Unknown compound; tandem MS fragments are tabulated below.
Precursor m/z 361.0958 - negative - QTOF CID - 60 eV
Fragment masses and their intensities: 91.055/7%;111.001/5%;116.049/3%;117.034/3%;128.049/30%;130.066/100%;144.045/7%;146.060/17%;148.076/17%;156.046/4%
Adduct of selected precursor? [M+HCOO]-
Anyone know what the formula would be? C17H17ClN2O2
What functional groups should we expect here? alcohol; urea; benzene ring; aryl chloride
Translate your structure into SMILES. O=C(NCc1cccc(Cl)c1)NC1c2ccccc2CC1O
